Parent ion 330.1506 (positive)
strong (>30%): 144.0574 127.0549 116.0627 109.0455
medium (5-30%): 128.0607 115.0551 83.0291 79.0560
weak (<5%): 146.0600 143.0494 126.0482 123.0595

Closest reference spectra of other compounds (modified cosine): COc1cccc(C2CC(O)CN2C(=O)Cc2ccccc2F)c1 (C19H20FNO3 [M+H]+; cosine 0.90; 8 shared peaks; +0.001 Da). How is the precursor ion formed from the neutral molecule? [M+H]+. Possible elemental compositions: C19H20FNO3 (+1.8 ppm), C13H22F3NO5 (-5.1 ppm), C17H19F4NO (+9.3 ppm); 46 CHNOPSFCl formulas within 10 ppm. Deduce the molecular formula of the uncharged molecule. C19H20FNO3. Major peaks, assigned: 146.0600 C9H8NO+, 144.0574 C10H8O+, 109.0455 C7H6F+. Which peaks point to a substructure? 109.0455 = fluorobenzyl. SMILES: c1(OC)cccc(C2CC(O)CN2C(=O)Cc2ccc(F)cc2)c1. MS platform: Bruker timsTOF Pro 2. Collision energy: 60 eV. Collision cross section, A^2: 177.7.
